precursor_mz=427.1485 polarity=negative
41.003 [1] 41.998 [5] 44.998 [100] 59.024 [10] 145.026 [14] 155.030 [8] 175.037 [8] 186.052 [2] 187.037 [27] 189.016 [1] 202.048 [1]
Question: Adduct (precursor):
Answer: [M+HCOO]-
Question: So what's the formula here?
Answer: C19H21F3N2O3
Question: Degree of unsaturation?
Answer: 9
Question: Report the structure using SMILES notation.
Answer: COc1ccc(CCNC(=O)NCC(O)c2ccc(C(F)(F)F)cc2)cc1
Question: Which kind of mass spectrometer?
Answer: Orbitrap ID-X
Question: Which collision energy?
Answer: NCE 60
